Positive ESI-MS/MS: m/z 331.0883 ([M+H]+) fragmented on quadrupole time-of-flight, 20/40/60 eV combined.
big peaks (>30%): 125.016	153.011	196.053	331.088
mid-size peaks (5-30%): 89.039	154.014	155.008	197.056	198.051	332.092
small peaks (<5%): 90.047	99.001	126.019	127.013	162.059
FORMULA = C14H19ClN2O3S
SMILES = Cc1c(Cl)cccc1C(=O)NCCN1CCS(=O)(=O)CC1
